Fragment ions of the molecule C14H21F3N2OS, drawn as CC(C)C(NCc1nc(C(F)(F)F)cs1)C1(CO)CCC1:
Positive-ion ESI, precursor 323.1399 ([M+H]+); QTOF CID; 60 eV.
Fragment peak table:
M/Z	intensity [%]	assignment
77.0396	13
79.0551	52
81.0707	63	C6H9+
96.0061	11
122.0218	33
133.9877	43
153.9941	15	C4H3F3NS+
165.9938	100	C5H3F3NS+
